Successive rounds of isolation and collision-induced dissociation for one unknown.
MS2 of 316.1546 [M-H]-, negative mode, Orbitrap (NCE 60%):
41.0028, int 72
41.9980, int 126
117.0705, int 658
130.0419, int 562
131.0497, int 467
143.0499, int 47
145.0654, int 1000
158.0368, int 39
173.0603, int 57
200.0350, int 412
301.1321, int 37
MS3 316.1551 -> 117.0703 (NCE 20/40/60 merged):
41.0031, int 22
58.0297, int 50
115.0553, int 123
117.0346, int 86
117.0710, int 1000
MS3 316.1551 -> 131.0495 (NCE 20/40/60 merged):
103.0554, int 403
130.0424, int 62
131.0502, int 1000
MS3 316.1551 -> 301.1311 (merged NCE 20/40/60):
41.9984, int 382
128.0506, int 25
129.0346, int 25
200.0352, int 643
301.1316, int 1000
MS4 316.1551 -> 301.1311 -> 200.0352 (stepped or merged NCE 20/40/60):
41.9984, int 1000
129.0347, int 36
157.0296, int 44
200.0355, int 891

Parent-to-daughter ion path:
C18H22NO4- -(C9H13NO4)-> C9H9-
C18H22NO4- -(C9H15NO3)-> C9H7O-
C18H22NO4- -(CH3)-> C17H19NO4- -(C6H13O)-> C11H6NO3-
{"formula": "C18H23NO4", "smiles": "CC(=O)C1=C(O)C(=O)N(CCCOC(C)C)C1c1ccccc1"}
